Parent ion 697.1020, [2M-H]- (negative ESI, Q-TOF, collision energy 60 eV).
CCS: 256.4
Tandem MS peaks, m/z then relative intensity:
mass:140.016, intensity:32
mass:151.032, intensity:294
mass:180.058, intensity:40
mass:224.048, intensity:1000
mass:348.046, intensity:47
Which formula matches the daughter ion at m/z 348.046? C17H15ClNO3S-
Composition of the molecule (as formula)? C17H16ClNO3S
Unsaturation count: 10
Enter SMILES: O=C(O)C1CN(C(=O)Cc2ccsc2)CC1c1ccc(Cl)cc1
